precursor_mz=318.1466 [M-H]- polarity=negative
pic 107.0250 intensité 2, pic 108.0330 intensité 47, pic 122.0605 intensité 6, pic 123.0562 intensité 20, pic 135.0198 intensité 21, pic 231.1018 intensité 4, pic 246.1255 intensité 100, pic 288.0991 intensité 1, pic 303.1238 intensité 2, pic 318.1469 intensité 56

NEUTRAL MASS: 319.1532
CANDIDATE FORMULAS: C16H21N3O4 (+2.1 ppm), C11H21F4N3O3 (+6.2 ppm), C16H22ClN5 (-7.8 ppm), C14H20F3N3O2 (+9.8 ppm); 30 CHNOPSFCl formulas within 10 ppm
FORMULA: C16H21N3O4
FRAGMENTS: 246.1255 C13H16N3O2-, 135.0198 C6H3N2O2-, 123.0562 C6H7N2O-, 122.0605 C7H8NO-, 108.0330 C5H4N2O-
RDBE: 8
SMILES: COCC(=O)N1C2CCC1C(C(=O)Nc1ccc(OC)nc1)C2
INSTRUMENT: Bruker timsTOF Pro 2
COLLISION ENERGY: 20/40/60 eV combined
CCS: 178.1
